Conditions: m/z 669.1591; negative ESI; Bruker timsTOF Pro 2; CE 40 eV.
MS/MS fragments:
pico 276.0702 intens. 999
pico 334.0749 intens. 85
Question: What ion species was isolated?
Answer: [2M-H]-
Question: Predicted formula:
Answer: C16H17NO5S
Question: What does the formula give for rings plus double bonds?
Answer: 9
Question: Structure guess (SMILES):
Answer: Cc1ccc(NS(=O)(=O)c2ccc(OCC(=O)O)cc2)cc1C
